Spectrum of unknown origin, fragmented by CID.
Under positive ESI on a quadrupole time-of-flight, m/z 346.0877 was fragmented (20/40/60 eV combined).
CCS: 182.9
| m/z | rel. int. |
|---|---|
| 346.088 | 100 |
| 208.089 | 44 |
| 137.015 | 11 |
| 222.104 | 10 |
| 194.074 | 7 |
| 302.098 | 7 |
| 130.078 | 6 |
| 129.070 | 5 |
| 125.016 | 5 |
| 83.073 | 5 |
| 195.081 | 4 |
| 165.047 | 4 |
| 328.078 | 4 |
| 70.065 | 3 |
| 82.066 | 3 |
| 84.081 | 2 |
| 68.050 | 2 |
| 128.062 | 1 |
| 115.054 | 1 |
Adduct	[M+H]+
Formula	C15H20ClNO4S
Smiles	O=C(O)CS(=O)(=O)CCN1CCC(c2ccc(Cl)cc2)CC1
